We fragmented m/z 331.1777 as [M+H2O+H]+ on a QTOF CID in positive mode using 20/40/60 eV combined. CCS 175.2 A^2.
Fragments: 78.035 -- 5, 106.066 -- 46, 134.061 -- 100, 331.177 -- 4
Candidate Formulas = C11H22F2N4O4 (-3.4 ppm), C17H20N4O2 (+3.9 ppm), C13H25FO7 (+4.6 ppm), C13H26ClFN2O3 (-5.6 ppm), C22H20N2 (-8.9 ppm); 30 CHNOPSFCl formulas within 10 ppm
Formula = C17H20N4O2
Smiles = O=C(CCC1Cc2ccccc2NC1=O)NCCc1ncc[nH]1
